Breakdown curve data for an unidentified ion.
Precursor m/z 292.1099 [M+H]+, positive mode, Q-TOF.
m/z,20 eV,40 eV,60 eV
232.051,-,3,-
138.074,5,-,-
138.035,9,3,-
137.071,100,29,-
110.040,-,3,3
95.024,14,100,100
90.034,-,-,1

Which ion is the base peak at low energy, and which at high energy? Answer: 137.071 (C7H9N2O+) and 95.024 (C4H3N2O+), respectively.
Peak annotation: 137.071 C7H9N2O+; 95.024 C4H3N2O+. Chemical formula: C14H14FN3O3. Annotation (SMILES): CC(C)n1ccc(C(=O)Nc2cc(C(=O)O)ccc2F)n1.
